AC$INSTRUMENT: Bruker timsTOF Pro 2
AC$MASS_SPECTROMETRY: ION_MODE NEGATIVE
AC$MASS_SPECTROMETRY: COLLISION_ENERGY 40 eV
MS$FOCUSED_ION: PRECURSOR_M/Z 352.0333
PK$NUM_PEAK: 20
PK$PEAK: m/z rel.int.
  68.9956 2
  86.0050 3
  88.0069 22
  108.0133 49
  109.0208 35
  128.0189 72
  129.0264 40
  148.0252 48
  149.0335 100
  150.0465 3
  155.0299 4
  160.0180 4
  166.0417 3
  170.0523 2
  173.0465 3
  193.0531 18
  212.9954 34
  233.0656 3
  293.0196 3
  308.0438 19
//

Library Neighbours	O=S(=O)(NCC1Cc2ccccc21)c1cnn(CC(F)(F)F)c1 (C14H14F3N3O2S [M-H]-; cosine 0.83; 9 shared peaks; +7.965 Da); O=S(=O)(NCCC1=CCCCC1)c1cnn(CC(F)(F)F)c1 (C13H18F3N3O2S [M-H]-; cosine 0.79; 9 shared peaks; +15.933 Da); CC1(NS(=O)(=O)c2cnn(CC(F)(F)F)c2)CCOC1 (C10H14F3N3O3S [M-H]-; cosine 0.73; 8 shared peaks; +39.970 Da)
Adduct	[M-H]-
Formula	C10H10F3N5O4S
Smiles	Cn1ncc(NS(=O)(=O)c2cnn(CC(F)(F)F)c2)c1C(=O)O
